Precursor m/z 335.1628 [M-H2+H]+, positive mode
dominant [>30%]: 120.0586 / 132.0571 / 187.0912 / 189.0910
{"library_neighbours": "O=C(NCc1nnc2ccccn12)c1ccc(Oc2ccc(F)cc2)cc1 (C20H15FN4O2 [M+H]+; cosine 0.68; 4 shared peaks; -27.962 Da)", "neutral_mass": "336.1699", "candidate_formulas": "C18H20N6O (+3.9 ppm), C10H24N8O3S (+5.8 ppm), C15H24N6OS (-6.1 ppm); 38 CHNOPSFCl formulas within 10 ppm", "formula": "C18H20N6O", "fragments": "132.0571 C7H6N3+", "rdbe": "12", "smiles": "O=C(NCc1nnc2ccccn12)NC1CCN(c2ccccc2)C1", "instrument": "Bruker timsTOF Pro 2", "collision_energy": "40 eV", "ccs": "172.1"}
